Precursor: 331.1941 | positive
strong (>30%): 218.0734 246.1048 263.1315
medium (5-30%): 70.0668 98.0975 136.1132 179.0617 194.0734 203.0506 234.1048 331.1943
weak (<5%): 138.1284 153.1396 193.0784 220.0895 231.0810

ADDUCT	[M+H]+
FORMULA	C18H23FN4O
FRAGMENTS	263.1315 C13H16FN4O+; 246.1048 C13H13FN3O+; 218.0734 C11H9FN3O+
RDBE	9
SMILES	COc1ccc2c(NC3CCN(C4CCCC4)C3)ncnc2c1F
INSTRUMENT	Bruker timsTOF Pro 2
COLLISION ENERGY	40 eV
CCS	179.4
